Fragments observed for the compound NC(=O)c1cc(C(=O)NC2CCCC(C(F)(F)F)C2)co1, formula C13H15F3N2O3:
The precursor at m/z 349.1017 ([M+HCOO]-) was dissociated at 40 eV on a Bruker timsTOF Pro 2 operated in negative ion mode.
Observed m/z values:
mz:110.025 | rel_int:100 | assignment:C5H4NO2-; mz:303.097 | rel_int:42 | assignment:C13H14F3N2O3-; mz:260.091 | rel_int:14 | assignment:C12H13F3NO2-; mz:68.999 | rel_int:7; mz:283.089 | rel_int:3 | assignment:C13H13F2N2O3-; mz:68.017 | rel_int:2
CCS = 175.3
